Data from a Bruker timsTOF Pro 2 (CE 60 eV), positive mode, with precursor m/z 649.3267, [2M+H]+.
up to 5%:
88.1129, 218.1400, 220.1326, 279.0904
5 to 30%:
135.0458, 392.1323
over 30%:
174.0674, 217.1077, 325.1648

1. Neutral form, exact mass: 324.1586
2. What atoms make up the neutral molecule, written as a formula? C18H20N4O2
3. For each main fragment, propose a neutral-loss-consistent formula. 325.1648 C18H21N4O2+; 217.1077 C11H13N4O+; 174.0674 C9H8N3O+
4. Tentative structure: Cc1cccc(OCCNC(=O)c2cnc3cc(C)nn3c2C)c1
